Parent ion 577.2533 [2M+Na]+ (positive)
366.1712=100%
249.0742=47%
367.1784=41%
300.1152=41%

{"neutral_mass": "277.1314", "formula": "C15H19NO4", "rdbe": "7", "instrument": "Bruker timsTOF Pro 2", "collision_energy": "20 eV", "ccs": "224.4"}
